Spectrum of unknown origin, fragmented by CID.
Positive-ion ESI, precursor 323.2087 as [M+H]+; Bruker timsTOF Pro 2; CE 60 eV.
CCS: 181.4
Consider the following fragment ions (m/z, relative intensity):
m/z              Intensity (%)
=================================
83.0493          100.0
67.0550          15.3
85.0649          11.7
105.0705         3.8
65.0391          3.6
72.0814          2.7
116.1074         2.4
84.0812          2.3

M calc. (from [M+H]+): 323.2087 - 1.0073 = 322.2014 Da
formula_candidates=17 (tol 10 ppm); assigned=C16H26N4O3; error=+2.9 ppm; rdbe=6
Diagnostic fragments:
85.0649 C5H9O+, loss of C11H18N4O2
83.0493 C5H7O+, loss of C11H20N4O2
67.0550 C5H7+, loss of C11H20N4O3
65.0391 C5H5+, loss of C11H22N4O3
The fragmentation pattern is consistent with CC(C)C(NC(=O)N(C)C1CCOCC1)c1nc(C2CC2)no1, formula C16H26N4O3.
